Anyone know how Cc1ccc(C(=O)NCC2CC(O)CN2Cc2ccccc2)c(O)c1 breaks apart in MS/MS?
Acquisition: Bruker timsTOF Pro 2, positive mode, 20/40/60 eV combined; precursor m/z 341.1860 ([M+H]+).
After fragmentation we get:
# LARGE
341.187; 91.055
# MEDIUM
135.044; 190.123; 207.150
# SMALL
77.039; 107.050; 172.113; 100.076; 143.082; 65.039
CCS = 181.9
